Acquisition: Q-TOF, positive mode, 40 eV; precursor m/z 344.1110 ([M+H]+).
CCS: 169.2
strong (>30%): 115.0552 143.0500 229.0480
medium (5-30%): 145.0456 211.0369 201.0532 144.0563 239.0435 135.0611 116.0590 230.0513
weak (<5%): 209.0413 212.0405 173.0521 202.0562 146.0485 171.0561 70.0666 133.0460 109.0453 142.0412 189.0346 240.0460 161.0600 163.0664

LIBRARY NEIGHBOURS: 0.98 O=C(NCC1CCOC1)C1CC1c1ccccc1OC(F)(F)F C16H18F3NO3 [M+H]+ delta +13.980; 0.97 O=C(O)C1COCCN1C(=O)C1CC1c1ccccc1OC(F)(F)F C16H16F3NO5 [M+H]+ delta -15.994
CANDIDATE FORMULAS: C16H16F3NO4 (+1.7 ppm), C14H18F5NOS (+2.3 ppm), C12H18FN7S2 (-3.5 ppm), C9H13F4N7O3 (+6.2 ppm), C15H14FN7S (+6.4 ppm); 71 CHNOPSFCl formulas within 10 ppm
FORMULA: C16H16F3NO4
PRECURSOR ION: C16H17F3NO4+
NAME: 1-{2-[2-(trifluoromethoxy)phenyl]cyclopropaneamido}cyclobutane-1-carboxylic acid
SMILES: O=C(NC1(C(=O)O)CCC1)C1CC1c1ccccc1OC(F)(F)F
